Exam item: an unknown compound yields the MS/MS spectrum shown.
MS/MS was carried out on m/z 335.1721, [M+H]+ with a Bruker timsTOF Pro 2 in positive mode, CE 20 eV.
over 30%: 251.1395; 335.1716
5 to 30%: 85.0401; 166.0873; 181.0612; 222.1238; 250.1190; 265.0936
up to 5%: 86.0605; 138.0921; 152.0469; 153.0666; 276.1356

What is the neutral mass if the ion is [M+H]+? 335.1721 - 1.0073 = 334.1648 Da.
33 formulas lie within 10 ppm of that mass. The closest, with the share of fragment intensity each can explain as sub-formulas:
C16H22N4O4 +2.1 ppm, 100%
C14H24F2N4OS +2.8 ppm, 98%
C10H23N8O3P +5.2 ppm, 100%
Tied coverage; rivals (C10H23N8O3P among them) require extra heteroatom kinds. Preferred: C16H22N4O4, +2.1 ppm, RDBE 8.
Interpretation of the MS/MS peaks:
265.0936 C11H13N4O4+, loss of C5H10
251.1395 C13H19N2O3+, loss of C3H4N2O
181.0612 C8H9N2O3+, loss of C8H14N2O
166.0873 C9H12NO2+, loss of C7H11N3O2
153.0666 C7H9N2O2+, loss of C9H14N2O2
86.0605 C4H8NO+, loss of C12H15N3O3
85.0401 C3H5N2O+, loss of C13H18N2O3
Explained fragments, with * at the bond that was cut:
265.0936 *c1cc(C(=O)N2CCOCC2c2nnc(C)o2)on1
251.1395 *C1COCCN1C(=O)c1cc(C(CC)CC)no1
181.0612 *c1cc(C(=O)N2CCOCC2*)on1
166.0873 *C(=O)c1cc(C(CC)CC)no1
The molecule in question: 3-(5-methyl-1,3,4-oxadiazol-2-yl)-4-[3-(pentan-3-yl)-1,2-oxazole-5-carbonyl]morpholine (C16H22N4O4), SMILES CCC(CC)c1cc(C(=O)N2CCOCC2c2nnc(C)o2)on1.
